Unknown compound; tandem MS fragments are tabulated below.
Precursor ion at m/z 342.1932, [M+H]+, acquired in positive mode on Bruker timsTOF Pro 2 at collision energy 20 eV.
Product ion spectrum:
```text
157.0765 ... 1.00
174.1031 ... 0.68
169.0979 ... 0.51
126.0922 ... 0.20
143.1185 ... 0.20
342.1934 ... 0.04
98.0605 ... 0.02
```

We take [M+H]+, so the intact neutral weighs 342.1932 - 1.0073 = 341.1859 Da.
Candidates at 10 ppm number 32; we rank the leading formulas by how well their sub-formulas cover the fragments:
C9H25FN9O2P +1.9 ppm, 100%
C18H23N5O2 +2.2 ppm, 100%
C13H21F2N9 -8.4 ppm, 73%
C16H22F3N5 +9.4 ppm, 73%
C23H23N3 -9.6 ppm, 64%
Tie-break: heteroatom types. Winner C18H23N5O2 (+2.2 ppm, RDBE 10); runner-up C9H25FN9O2P needs more element kinds.
Main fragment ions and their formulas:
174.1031 C10H12N3+, loss of C8H12N2O2
169.0979 C8H13N2O2+, loss of C10H11N3
157.0765 C10H9N2+, loss of C8H15N3O2
143.1185 C7H15N2O+, loss of C11H9N3O
126.0922 C7H12NO+, loss of C11H12N4O
Observed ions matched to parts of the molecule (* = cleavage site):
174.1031 *NCc1ccc(-n2cccn2)cc1
169.0979 *C(=O)NCCCN1CCCC1=O
157.0765 *Cc1ccc(-n2cccn2)cc1
143.1185 *NCCCN1CCCC1=O
Structure: O=C(NCCCN1CCCC1=O)NCc1ccc(-n2cccn2)cc1 (C18H23N5O2).
